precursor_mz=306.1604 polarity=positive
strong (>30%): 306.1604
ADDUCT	[M+H]+
CANDIDATE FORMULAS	C11H21ClFN7 (+0.1 ppm), C19H19N3O (+1.0 ppm), C9H17F2N9O (+2.3 ppm), C9H20FN9S (-5.0 ppm); 12 CHNOPSFCl formulas within 5 ppm
FORMULA	C19H19N3O
INSTRUMENT	Orbitrap ID-X
COLLISION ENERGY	20% (normalized)
